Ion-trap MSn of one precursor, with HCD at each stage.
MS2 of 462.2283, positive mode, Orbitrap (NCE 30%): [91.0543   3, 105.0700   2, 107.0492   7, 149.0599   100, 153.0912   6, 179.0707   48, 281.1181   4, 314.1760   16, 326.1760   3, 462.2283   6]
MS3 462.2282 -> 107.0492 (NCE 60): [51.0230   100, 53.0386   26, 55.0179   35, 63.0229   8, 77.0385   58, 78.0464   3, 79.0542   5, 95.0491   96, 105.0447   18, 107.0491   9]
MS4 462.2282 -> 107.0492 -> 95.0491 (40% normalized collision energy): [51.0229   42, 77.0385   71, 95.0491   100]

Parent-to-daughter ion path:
C28H32NO5+ -(C21H25NO4)-> C7H7O+ -(C)-> C6H7O+
Precursor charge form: [M+H]+
Proposed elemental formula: C28H31NO5
Structure, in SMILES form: COc1cc(C(=O)N(CCCc2ccccc2)Cc2ccc(CC(=O)O)cc2)cc(OC)c1C
